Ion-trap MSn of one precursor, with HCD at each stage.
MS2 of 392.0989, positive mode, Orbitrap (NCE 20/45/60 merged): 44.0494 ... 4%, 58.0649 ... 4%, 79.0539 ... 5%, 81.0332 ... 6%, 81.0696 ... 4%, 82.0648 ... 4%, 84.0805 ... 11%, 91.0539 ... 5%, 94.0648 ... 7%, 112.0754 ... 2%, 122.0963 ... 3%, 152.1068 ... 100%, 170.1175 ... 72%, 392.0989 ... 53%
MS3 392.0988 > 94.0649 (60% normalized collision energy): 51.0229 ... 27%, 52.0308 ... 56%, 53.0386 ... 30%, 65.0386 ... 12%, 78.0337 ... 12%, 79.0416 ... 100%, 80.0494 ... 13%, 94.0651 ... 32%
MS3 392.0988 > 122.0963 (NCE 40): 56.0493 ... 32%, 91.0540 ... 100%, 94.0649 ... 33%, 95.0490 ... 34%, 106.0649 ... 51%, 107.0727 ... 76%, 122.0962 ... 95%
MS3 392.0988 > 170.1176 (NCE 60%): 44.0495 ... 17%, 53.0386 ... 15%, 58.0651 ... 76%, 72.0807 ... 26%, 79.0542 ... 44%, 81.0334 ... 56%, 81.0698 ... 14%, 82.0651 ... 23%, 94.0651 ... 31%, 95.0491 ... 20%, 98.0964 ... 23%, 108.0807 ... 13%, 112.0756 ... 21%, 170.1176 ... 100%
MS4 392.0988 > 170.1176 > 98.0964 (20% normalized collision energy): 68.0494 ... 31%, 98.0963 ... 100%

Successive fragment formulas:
C19H22NO4S2+ -(C13H14O4S2)-> C6H8N+
C19H22NO4S2+ -(C11H10O4S2)-> C8H12N+
C19H22NO4S2+ -(C10H6O2S2)-> C9H16NO2+ -(C3H4O2)-> C6H12N+
Question: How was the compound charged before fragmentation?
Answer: [M]+
Question: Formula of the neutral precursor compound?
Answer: C19H22NO4S2+
Question: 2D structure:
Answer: C[N+]1(C)C2CC(OC(=O)C(O)(c3cccs3)c3cccs3)CC1C1OC12
Question: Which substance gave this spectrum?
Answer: Tiotropium
